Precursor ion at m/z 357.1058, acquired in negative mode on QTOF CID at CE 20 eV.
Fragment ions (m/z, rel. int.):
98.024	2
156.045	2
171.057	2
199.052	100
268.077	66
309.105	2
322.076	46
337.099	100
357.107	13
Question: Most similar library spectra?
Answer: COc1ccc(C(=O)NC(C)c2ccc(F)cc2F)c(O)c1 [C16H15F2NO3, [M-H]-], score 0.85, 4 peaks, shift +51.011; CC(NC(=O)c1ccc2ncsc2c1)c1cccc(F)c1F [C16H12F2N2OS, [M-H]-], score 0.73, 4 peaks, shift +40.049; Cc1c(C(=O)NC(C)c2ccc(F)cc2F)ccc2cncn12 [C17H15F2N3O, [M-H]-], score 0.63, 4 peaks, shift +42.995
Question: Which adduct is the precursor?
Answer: [M-H]-
Question: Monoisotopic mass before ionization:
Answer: 358.1129
Question: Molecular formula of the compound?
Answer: C19H16F2N2O3
Question: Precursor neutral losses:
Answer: FH (hydrogen fluoride) to 337.099
Question: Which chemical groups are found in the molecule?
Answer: amide, imide, benzene ring, aryl fluoride
Question: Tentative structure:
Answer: CC(NC(=O)c1ccc(N2C(=O)CCC2=O)cc1)c1ccc(F)cc1F
